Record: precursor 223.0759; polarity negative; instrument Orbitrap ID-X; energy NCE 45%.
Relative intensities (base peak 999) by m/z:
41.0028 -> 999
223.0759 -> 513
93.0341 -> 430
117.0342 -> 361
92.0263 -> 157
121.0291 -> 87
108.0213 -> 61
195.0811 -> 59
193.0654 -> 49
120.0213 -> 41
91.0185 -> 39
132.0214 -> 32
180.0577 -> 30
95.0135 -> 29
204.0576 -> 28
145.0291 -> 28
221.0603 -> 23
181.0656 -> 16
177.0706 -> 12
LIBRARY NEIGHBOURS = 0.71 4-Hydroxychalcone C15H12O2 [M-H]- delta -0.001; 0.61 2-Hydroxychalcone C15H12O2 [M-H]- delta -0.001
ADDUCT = [M-H]-
CANDIDATE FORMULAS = C7H16N2O4S (+0.4 ppm), C10H13ClN4 (+1.3 ppm), C15H12O2 (-2.5 ppm), C6H14FN4O2P (-3.0 ppm), C10H12F4O (+3.3 ppm); 8 CHNOPSFCl formulas within 5 ppm
FORMULA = C15H12O2
PRECURSOR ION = C15H11O2-
SMILES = O=C(C=Cc1ccccc1)c1ccc(O)cc1
NAME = 4'-Hydroxychalcone
